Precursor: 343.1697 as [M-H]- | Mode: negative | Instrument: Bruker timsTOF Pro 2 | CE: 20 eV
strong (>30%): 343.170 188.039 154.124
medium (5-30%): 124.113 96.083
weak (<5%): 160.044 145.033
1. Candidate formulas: C16H28N2O4S (0.0 ppm), C9H23ClF2N10 (+1.7 ppm), C13H26F2N2O6 (+3.1 ppm), C17H24N6S (-3.9 ppm); 50 CHNOPSFCl formulas within 10 ppm
2. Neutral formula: C16H28N2O4S
3. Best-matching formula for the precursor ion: C16H27N2O4S-
4. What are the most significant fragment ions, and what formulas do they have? 188.039 C7H10NO3S-, 154.124 C9H16NO-, 124.113 C8H14N-
5. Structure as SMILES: O=C(NCC1CCS(=O)(=O)CC1)N1CCOCC(C2CCC2)C1
